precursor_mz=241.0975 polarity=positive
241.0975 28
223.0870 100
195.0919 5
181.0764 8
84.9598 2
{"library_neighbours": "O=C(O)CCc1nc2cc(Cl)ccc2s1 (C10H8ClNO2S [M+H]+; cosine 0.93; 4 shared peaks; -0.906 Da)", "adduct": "[M+H]+", "formula": "C14H12N2O2", "neutral_losses": "H2O (water) to 223.0870; CH2O2 (formic acid (or H2O + CO)) to 195.0919; C2H4O2 (acetic acid) to 181.0764", "class": "Alkaloids and derivatives > Harmala alkaloids", "smiles": "O=C(O)CCc1nccc2c1[nH]c1ccccc12", "name": "3-(9H-pyrido(3,4-b)indol-1-yl)propanoic acid", "reported_from": "Picrasma quassioides, Eurycoma longifolia, Aerva lanata, Eurycoma harmandiana and others", "instrument": "Orbitrap ID-X", "collision_energy": "NCE 30"}
